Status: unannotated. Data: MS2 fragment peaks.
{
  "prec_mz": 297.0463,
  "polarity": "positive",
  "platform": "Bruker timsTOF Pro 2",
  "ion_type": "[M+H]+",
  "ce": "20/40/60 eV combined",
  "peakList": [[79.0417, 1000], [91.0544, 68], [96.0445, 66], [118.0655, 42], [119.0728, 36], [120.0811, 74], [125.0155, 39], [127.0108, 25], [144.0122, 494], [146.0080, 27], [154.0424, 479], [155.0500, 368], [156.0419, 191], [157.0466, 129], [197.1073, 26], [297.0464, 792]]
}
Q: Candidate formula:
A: C13H13ClN2O2S
Q: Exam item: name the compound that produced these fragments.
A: N-(3-chloro-4-methylphenyl)-N-methylpyridine-3-sulfonamide
Q: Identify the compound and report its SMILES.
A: Cc1ccc(N(C)S(=O)(=O)c2cccnc2)cc1Cl
